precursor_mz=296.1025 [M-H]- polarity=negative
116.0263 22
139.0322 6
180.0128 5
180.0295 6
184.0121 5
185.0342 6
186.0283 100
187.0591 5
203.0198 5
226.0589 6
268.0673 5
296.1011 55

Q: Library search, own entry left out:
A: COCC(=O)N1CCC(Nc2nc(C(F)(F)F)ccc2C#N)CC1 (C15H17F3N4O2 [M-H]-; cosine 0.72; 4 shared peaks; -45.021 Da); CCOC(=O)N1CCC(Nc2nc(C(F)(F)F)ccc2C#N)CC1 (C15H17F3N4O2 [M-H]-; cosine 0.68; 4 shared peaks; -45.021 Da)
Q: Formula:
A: C14H14F3N3O
Q: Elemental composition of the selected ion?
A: C14H13F3N3O-
Q: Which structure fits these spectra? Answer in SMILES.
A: N#Cc1ccc(C(F)(F)F)nc1NC1CCOC1C1CC1
Q: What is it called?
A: 2-[(2-cyclopropyloxolan-3-yl)amino]-6-(trifluoromethyl)pyridine-3-carbonitrile
Q: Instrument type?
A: Bruker timsTOF Pro 2
Q: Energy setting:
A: 40 eV
